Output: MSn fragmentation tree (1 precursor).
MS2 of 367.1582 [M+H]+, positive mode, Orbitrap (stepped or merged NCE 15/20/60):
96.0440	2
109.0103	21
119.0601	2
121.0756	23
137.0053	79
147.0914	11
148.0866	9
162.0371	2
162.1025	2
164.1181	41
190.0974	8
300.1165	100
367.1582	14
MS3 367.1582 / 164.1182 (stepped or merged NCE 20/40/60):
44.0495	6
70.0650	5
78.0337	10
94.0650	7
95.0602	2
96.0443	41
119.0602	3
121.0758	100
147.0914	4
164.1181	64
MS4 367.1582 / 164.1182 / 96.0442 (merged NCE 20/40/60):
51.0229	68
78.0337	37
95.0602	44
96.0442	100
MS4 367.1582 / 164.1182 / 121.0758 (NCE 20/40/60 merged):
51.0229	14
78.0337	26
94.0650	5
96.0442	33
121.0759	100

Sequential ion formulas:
C20H23N4OS+, minus C11H9NOS gives C9H14N3+, minus C2H5N gives C7H9N2+
1. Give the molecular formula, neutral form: C20H22N4OS
2. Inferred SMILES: O=C(CC(c1cccs1)n1cccc1)N1CCN(c2ccccn2)CC1
